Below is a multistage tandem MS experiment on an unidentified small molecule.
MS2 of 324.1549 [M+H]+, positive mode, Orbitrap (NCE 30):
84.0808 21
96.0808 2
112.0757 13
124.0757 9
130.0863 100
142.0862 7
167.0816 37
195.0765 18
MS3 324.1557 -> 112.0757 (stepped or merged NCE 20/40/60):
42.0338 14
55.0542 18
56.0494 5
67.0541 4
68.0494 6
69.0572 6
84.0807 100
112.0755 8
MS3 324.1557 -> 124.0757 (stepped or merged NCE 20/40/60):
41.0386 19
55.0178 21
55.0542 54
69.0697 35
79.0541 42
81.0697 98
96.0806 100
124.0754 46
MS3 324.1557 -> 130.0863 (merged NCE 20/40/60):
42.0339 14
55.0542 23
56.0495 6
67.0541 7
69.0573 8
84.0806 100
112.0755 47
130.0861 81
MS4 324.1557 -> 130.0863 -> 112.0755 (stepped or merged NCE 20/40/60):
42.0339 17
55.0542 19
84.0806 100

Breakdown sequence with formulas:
C15H22N3O5+ -(C9H12N2O4)-> C6H10NO+
C15H22N3O5+ -(C8H12N2O4)-> C7H10NO+
C15H22N3O5+ -(C9H10N2O3)-> C6H12NO2+ -(H2O)-> C6H10NO+
Proposed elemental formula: C15H21N3O5
Structure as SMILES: CC1(C(=O)O)CCN(C(=O)C2CCC3(CC2)NC(=O)NC3=O)C1
